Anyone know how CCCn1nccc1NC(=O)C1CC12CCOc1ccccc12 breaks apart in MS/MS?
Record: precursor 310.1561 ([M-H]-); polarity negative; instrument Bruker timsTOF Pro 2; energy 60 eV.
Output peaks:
- abundant, above 30% of base peak: 82.042 [C3H4N3-]
- less abundant, 5-30%: 117.035 [C8H5O-] / 128.063 [C10H8-] / 129.071 [C10H9-] / 130.042 [C7H4N3-] / 141.071 [C11H9-] / 143.051 [C10H7O-] / 156.058 [C9H6N3-] / 157.066 [C11H9O-] / 159.082 [C11H11O-]
- low abundance, below 5%: 81.034 [C5H5O-] / 93.035 [C6H5O-] / 106.042 [C5H4N3-] / 115.056 [C9H7-] / 133.066 [C9H9O-]
CCS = 177.4
